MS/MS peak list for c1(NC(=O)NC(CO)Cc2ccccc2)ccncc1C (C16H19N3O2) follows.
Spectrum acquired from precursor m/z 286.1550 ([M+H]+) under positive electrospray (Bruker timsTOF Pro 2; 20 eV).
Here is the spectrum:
above 30% of base peak: 109.076 135.056
5-30%: 286.156 152.107
CCS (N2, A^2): 171.3
